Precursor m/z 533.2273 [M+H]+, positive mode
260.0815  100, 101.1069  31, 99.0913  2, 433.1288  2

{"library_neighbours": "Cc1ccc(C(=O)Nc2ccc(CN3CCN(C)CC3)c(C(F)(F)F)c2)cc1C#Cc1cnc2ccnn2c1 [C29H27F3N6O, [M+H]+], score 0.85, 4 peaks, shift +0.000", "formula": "C29H27F3N6O", "fragments": "260.0815 C16H10N3O+; 101.1069 C5H13N2+", "groups": "amide, tertiary amine, benzene ring, piperazine, imidazole, trifluoromethyl, alkyne", "smiles": "Cc1ccc(C(=O)Nc2ccc(CN3CCN(C)CC3)c(C(F)(F)F)c2)cc1C#Cc1cnc2cccnn12", "name": "Ponatinib", "instrument": "Orbitrap ID-X", "collision_energy": "30% (normalized)"}
